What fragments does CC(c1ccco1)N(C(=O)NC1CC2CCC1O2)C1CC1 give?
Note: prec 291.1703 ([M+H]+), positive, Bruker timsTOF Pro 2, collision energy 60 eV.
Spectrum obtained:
67.055 -> 4
77.040 -> 7
79.056 -> 12
84.082 -> 7
95.050 -> 100
97.067 -> 3
114.092 -> 2
